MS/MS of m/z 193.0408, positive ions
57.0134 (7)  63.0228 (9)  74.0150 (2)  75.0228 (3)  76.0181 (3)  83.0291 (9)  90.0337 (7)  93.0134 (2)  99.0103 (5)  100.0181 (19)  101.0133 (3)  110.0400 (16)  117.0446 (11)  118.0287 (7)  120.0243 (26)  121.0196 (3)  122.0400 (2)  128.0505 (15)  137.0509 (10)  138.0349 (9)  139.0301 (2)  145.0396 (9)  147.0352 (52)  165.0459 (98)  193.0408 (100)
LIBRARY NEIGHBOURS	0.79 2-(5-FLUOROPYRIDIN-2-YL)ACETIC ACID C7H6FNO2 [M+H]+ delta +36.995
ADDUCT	[M+H]+
FORMULA	C9H5FN2O2
FRAGMENTS	165.0459 C8H6FN2O+; 147.0352 C8H4FN2+; 145.0396 C8H5N2O+
RDBE	8
SMILES	c12ncc(F)cc1nccc2C(=O)O
INSTRUMENT	Orbitrap ID-X, MSn scans merged into one pseudo-MS2
COLLISION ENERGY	merged NCE 20/40/45/60
